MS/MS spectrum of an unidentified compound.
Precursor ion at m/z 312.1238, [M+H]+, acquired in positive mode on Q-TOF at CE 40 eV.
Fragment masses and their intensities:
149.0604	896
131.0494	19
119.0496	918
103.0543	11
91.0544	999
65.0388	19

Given [M+H]+, one obtains M = 312.1238 - 1.0073 = 311.1165 Da.
Entry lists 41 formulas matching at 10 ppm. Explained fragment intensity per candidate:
C11H17N7O2S +0.3 ppm, 100%
C15H18FNO5 -1.2 ppm, 100%
C18H17NO4 +2.5 ppm, 100%
C13H18ClN5O2 +5.2 ppm, 100%
C12H18N5O3P +5.8 ppm, 100%
Candidate C18H17NO4 preferred (+2.5 ppm, RDBE 11); candidates such as C11H17N7O2S achieve the same coverage only with more heteroatom kinds.
Proposed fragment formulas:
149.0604 C9H9O2+, loss of C9H9NO2
119.0496 C8H7O+, loss of C10H11NO3
91.0544 C7H7+, loss of C11H11NO4; benzyl/tropylium
Product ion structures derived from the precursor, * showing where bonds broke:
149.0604 *CCc1ccc2c(c1)OCO2
119.0496 *C1Cc2ccccc2O1
91.0544 *Cc1ccccc1*
Structure: O=C(NCCc1ccc2c(c1)OCO2)C1Cc2ccccc2O1 (C18H17NO4).
